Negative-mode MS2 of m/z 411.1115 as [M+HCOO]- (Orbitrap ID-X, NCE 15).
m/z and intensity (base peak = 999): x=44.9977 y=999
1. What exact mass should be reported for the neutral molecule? 366.1135
2. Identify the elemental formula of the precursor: C22H20ClN2O4-
3. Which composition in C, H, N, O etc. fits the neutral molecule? C21H19ClN2O2
4. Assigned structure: O=C(NCC1(C(O)c2ccccc2)CC1)c1cc(Cl)cc2cccnc12
5. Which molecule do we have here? 6-chloro-N-({1-[hydroxy(phenyl)methyl]cyclopropyl}methyl)quinoline-8-carboxamide
